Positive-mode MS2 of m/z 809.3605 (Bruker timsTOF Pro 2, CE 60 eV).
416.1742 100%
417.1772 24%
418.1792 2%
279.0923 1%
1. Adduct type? [2M+Na]+
2. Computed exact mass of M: 393.1853
3. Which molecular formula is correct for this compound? C23H24FN3O2
4. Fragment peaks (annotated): 416.1742 C23H24FN3NaO2+
5. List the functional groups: amide, alcohol, benzene ring, piperidine, pyrazole, aryl fluoride
6. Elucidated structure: Cc1cccc(-c2nn(-c3ccc(F)cc3)cc2C(=O)N2CCC(C)(O)CC2)c1
7. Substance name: 1-[1-(4-fluorophenyl)-3-(3-methylphenyl)-1H-pyrazole-4-carbonyl]-4-methylpiperidin-4-ol
